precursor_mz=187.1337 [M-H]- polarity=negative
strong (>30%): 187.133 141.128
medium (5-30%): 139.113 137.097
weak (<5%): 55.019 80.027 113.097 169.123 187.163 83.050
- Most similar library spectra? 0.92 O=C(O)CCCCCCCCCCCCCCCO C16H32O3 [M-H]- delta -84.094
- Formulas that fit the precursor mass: C10H20O3 (-1.4 ppm)
- Which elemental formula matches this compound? C10H20O3
- Sum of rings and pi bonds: 1
- Class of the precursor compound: Organic acids and derivatives > Hydroxy acids and derivatives
- Molecular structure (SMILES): CCCCCCCCC(O)C(=O)O
- What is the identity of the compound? hydroxydecanoic acid
- Which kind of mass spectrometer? Orbitrap ID-X, MSn scans merged into one pseudo-MS2
- Collision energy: stepped or merged NCE 20/40/45/60
